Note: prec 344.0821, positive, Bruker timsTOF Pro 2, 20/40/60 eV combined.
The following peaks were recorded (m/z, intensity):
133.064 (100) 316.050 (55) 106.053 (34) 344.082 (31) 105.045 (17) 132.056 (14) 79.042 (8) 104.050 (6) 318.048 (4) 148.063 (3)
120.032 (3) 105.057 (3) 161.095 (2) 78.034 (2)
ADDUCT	[M+H]+
FORMULA	C15H13N5O3S
SMILES	c1nc2onc(CC)c2cc1S(=O)(=O)Nc1ccc2cn[nH]c2c1
